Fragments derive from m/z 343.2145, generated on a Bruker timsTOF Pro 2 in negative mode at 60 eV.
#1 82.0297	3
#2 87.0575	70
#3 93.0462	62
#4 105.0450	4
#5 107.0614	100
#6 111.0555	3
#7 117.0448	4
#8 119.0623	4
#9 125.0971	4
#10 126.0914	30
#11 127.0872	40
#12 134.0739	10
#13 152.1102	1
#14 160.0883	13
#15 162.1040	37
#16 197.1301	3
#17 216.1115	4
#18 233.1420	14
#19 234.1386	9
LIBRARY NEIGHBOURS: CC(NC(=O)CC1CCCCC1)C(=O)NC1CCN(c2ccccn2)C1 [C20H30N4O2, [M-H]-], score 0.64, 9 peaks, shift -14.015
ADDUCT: [M-H]-
NEUTRAL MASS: 344.2212
FORMULA: C19H28N4O2
FRAGMENTS: 233.1420 C12H17N4O-, 162.1040 C9H12N3-, 160.0883 C9H10N3-, 127.0872 C6H11N2O-, 126.0914 C7H12NO-, 107.0614 C6H7N2-, 93.0462 C5H5N2-, 87.0575 C3H7N2O-
GROUPS: amide, pyridine, pyrrolidine
SMILES: C1CCCC(C(=O)NC(C)C(=O)NC2CCN(c3ccccn3)C2)C1
